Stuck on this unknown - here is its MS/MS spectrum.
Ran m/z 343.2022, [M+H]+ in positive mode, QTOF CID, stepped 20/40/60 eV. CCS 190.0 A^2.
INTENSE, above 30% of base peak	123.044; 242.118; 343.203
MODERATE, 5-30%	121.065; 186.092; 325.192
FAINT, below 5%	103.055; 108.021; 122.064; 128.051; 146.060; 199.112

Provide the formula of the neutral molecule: C20H26N2O3
What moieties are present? amide, alcohol, tertiary amine, benzene ring, piperidine, furan
What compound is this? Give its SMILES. CCc1ccc(C(=O)Nc2ccc(CCN3CCC(O)CC3)cc2)o1
Name: 5-ethyl-N-{4-[2-(4-hydroxypiperidin-1-yl)ethyl]phenyl}furan-2-carboxamide
